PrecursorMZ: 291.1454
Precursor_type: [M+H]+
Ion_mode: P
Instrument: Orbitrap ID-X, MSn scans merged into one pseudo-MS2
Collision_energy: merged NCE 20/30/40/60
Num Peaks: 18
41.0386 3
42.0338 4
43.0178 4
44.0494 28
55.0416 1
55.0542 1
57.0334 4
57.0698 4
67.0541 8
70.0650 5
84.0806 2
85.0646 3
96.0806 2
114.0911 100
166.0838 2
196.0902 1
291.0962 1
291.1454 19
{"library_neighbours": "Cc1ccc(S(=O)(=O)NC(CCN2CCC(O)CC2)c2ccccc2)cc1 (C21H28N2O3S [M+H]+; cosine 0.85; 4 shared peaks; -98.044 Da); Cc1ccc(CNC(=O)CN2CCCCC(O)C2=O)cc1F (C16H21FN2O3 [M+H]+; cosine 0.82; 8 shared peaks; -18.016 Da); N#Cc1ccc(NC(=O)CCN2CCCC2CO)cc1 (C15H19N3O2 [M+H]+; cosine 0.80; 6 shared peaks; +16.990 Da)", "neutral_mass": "290.1379", "formula": "C14H18N4O3", "fragments": "114.0911 C6H12NO+, 67.0541 C5H7+, 44.0494 C2H6N+", "diagnostic_ions": "70.0650 = pyrrolinium (proline/pyrrolidine immonium), 57.0698 = butyl cation", "smiles": "O=C(CN1CCCC1CO)Nc1ccc2[nH]c(=O)[nH]c2c1"}
